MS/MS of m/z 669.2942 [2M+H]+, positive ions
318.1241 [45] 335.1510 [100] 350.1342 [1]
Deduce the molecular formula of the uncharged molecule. C19H18N4O2. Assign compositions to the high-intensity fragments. 335.1510 C19H19N4O2+; 318.1241 C19H16N3O2+. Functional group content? amide; lactam; aniline nitrogen; nitrile; benzene ring. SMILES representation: Cc1ccc(C(N)=O)cc1NC1CCN(c2ccc(C#N)cc2)C1=O. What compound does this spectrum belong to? 3-{[1-(4-cyanophenyl)-2-oxopyrrolidin-3-yl]amino}-4-methylbenzamide. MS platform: Bruker timsTOF Pro 2. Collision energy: 20 eV. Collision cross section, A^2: 254.6.
